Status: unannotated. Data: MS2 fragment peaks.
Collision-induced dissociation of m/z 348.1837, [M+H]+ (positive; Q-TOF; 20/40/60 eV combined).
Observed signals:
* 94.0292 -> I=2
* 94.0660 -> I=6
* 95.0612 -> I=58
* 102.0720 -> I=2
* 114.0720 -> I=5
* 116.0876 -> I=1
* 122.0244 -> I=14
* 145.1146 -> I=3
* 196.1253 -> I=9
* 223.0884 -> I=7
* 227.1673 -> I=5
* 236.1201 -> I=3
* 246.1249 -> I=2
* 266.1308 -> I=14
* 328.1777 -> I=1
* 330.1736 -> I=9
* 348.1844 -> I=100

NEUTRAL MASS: 347.1758
PRECURSOR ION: C17H23FN5O2+
FRAGMENTS: 330.1736 C17H21FN5O+; 266.1308 C13H17FN3O2+; 122.0244 C6H4NO2+
NEUTRAL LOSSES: H2O (water) to 330.1736
FORMULA: C17H22FN5O2
RDBE: 9
GROUPS: amide; phenol; tertiary amine; pyridine; pyrrolidine; imidazole
SMILES: CN(CC1CC(F)CN1Cc1nccn1C)C(=O)c1cccnc1O
